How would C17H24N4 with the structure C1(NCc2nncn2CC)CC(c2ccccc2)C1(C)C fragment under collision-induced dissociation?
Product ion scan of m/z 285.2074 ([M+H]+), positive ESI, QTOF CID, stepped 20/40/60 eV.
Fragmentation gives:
strong (>30%): 98.0719 [C4H8N3+] 117.0706 [C9H9+] 159.1176 [C12H15+]
medium (5-30%): 91.0549 [C7H7+] 115.0550 [C9H7+] 127.0986 [C5H11N4+] 188.1443 [C13H18N+] 285.2084 [C17H25N4+]
